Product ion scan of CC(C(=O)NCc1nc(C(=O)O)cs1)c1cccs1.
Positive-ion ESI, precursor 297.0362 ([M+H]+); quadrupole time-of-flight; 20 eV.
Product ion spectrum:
111.027,100% [C6H7S+]  139.022,8% [C7H7OS+]  141.012,10% [C5H5N2OS+]  141.996,4% [C5H4NO2S+]  159.023,34% [C5H7N2O2S+]  166.991,10% [C6H3N2O2S+]  279.026,8% [C12H11N2O2S2+]  297.038,8% [C12H13N2O3S2+]
